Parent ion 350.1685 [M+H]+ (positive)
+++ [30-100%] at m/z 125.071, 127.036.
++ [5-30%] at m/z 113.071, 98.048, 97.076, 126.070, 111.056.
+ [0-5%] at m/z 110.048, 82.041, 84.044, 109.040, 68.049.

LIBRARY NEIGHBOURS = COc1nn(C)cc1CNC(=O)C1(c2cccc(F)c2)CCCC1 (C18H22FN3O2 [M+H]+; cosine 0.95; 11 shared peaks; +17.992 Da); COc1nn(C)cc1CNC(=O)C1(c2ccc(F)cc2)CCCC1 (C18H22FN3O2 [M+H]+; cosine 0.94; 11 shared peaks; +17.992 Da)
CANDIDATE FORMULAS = C21H23N3S (-0.1 ppm), C13H24F5N3S (+0.3 ppm), C18H21F2N3O2 (+3.0 ppm), C13H19F4N7 (-7.4 ppm); 52 CHNOPSFCl formulas within 10 ppm
FORMULA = C18H21F2N3O2
FRAGMENTS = 127.036 C7H5F2+, 125.071 C6H9N2O+, 113.071 C5H9N2O+, 111.056 C5H7N2O+, 110.048 C5H6N2O+, 109.040 C5H5N2O+, 98.048 C4H6N2O+, 97.076 C5H9N2+
SMILES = COc1nn(C)cc1CNC(=O)C1(c2cc(F)cc(F)c2)CCCC1
INSTRUMENT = Bruker timsTOF Pro 2
COLLISION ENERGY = 60 eV
CCS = 177.5
